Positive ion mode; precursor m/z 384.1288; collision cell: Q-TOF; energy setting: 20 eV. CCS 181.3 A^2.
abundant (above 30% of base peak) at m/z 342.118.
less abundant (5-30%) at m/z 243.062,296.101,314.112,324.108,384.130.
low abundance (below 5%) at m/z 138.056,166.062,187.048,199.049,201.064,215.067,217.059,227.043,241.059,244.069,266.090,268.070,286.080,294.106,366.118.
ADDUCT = [M+H]+
FORMULA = C16H16F3N5O3
NEUTRAL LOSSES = C2H2O (ketene) to 342.118
SMILES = CC(=O)Nc1ccc(C(F)(F)F)cc1NC(=O)c1cn(C2CCOC2)nn1
